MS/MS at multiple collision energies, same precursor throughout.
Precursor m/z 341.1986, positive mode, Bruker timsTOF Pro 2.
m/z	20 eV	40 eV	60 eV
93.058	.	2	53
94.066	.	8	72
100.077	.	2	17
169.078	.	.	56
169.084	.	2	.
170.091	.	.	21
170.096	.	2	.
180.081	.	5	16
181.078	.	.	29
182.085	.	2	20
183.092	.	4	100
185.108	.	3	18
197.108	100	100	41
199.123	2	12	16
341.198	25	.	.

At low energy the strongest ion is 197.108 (C13H13N2+), but at high energy 183.092 (C12H11N2+) outgrows it.
1. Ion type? [M+H]+
2. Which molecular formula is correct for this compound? C19H24N4O2
3. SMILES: c1(CN2CCOC(C)C2C(N)=O)ccc(N(C)c2ccccc2)nc1
